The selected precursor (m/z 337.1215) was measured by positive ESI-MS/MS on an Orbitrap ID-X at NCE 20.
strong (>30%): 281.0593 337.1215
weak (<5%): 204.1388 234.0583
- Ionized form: [M+H]+
- What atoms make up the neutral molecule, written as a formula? C19H17ClN4
- What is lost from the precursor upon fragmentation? C4H8 (butene) to 281.0593
- Contained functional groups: benzene ring; imidazole; aryl chloride
- Can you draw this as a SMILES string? CC(C)Cn1c(-c2cccc(Cl)c2)nc2nc3ccccc3nc21
